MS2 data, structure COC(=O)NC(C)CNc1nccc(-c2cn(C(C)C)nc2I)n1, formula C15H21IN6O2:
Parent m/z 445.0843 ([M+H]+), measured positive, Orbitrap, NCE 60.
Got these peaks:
371.0110   0.11 C11H12IN6O+, 370.0522   0.06 C13H17IN5+, 328.0051   1.00 C10H11IN5+, 287.9741   0.17 C7H7IN5+, 228.1244   0.07, 201.1006   0.07 C10H11N5+, 200.0929   0.20 C10H10N5+, 186.0772   0.42, 174.0900   0.08, 116.0702   0.16 C5H10NO2+, 72.0805   0.14 C4H10N+, 57.0571   0.06 C3H7N+
